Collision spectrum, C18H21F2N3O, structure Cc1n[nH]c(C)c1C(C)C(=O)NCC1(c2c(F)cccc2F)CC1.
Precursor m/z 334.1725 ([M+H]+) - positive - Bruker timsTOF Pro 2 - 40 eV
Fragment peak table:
peak_mz & rel. int. & ion \\
83.073 & 27 &  \\
123.092 & 999 & C7H11N2+ \\
127.036 & 798 & C7H5F2+ \\
139.036 & 155 & C8H5F2+ \\
147.061 & 44 & C10H8F+ \\
151.087 & 21 & C8H11N2O+ \\
167.067 & 157 & C10H9F2+ \\
168.114 & 29 & C8H14N3O+ \\
334.173 & 57 & C18H22F2N3O+ \\
Collision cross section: 181.1
